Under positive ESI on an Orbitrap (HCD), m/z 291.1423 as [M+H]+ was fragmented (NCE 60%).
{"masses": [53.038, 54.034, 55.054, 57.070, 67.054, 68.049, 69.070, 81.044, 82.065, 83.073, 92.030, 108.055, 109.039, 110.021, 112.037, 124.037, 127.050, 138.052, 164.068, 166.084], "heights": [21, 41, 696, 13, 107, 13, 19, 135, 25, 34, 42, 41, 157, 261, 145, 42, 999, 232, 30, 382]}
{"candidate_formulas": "C12H17F3N4O (-1.5 ppm), C14H21ClF2N2 (-3.8 ppm), C9H18N6O5 (+4.0 ppm); 10 CHNOPSFCl formulas within 5 ppm", "formula": "C12H17F3N4O", "rdbe": "5", "smiles": "c1nc(C)[nH]c1C(=O)NC1CCN(CC(F)(F)F)CC1"}
